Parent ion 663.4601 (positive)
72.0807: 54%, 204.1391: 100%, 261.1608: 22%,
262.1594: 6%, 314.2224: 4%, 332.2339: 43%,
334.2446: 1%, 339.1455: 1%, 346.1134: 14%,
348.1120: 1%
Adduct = [2M+H]+
Formula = C19H29N3O2
Rdbe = 7
Smiles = Cc1c(NC(C)C(C)C)cccc1C(=O)NCC(=O)N1CCCC1
Name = 2-methyl-3-[(3-methylbutan-2-yl)amino]-N-[2-oxo-2-(pyrrolidin-1-yl)ethyl]benzamide
Instrument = Bruker timsTOF Pro 2
Collision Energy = 40 eV
Ccs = 267.9
